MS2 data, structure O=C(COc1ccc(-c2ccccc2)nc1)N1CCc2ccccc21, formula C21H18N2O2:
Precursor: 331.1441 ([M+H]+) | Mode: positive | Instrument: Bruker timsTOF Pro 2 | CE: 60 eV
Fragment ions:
132.081 100 C9H10N+
117.058 78 C8H7N+
115.054 31
172.076 22 C11H10NO+
105.070 21 C8H9+
143.073 21 C10H9N+
91.055 19 C7H7+
130.065 18 C9H8N+
